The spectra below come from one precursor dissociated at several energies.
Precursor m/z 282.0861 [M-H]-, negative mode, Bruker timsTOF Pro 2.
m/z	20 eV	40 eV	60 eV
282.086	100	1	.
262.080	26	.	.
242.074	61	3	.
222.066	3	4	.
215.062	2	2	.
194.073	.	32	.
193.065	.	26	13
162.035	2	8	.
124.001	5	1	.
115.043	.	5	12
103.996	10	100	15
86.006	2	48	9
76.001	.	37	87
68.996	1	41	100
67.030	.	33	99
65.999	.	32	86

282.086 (C13H11F3N3O-) rules the low-energy spectrum, and 68.996 (CF3-) rules the high-energy one.
FRAGMENTS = 262.080 C13H10F2N3O-, 242.074 C13H9FN3O-, 194.073 C12H8N3-, 115.043 C8H5N-, 103.996 C3F2NO-, 86.006 C3HFNO-, 76.001 C2F2N-, 68.996 CF3-
FORMULA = C13H12F3N3O
SMILES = c1ccn(Cc2ccc(C(=O)NCC(F)(F)F)cc2)n1
